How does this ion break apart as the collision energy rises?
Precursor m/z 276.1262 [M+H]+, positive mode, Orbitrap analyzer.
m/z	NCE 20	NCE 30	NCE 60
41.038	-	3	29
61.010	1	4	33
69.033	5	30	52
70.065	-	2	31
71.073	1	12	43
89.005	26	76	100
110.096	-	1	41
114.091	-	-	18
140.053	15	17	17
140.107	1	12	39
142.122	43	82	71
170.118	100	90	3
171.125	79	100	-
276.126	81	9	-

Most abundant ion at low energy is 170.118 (C9H16NO2+); at high energy it is 89.005 (C3H5OS+).
- Annotate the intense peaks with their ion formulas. 171.125 C9H17NO2+; 170.118 C9H16NO2+; 142.122 C8H16NO+; 140.107 C8H14NO+; 114.091 C6H12NO+; 110.096 C7H12N+; 89.005 C3H5OS+; 71.073 C4H9N+
- MolecularFormula: C12H21NO4S
- Structure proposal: COC1CCN(C(=O)C(C)(C)S(=O)(=O)C2CC2)C1
